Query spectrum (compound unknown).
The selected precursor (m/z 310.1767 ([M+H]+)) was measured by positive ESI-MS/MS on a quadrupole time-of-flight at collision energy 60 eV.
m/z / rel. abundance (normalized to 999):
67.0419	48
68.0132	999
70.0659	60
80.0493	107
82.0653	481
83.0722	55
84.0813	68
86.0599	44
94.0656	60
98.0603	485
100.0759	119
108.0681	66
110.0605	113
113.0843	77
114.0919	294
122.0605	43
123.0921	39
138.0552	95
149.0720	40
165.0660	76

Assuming [M+H]+, subtracting the adduct gives 310.1767 - 1.0073 = 309.1694 Da for the neutral.
The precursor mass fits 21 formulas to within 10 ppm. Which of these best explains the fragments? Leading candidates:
C15H23N3O4 +1.8 ppm, 98%
C9H24N7O3P +5.2 ppm, 91%
C13H20FN7O -6.2 ppm, 98%
Rather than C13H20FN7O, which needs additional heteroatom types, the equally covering C15H23N3O4 is selected (+1.8 ppm, RDBE 6).
Can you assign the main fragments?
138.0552 C7H8NO2+, loss of C8H16N2O2
114.0919 C6H12NO+, loss of C9H12N2O3
113.0843 C6H11NO+, loss of C9H13N2O3
110.0605 C6H8NO+, loss of C9H16N2O3
100.0759 C5H10NO+, loss of C10H14N2O3
98.0603 C5H8NO+, loss of C10H16N2O3
82.0653 C5H8N+, loss of C10H16N2O4
80.0493 C5H6N+, loss of C10H18N2O4
68.0132 C3H2NO+, loss of C12H22N2O3
Annotation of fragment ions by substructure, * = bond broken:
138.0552 *C(=O)c1cc(C(C)C)no1
114.0919 *N1CCCC1(*)COC
113.0843 *N1CCCC1(*)COC
110.0605 *c1cc(C(C)C)no1
We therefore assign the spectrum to C(=O)(c1cc(C(C)C)no1)N1CCCC1(COC)C(=O)NC, a compound of formula C15H23N3O4.
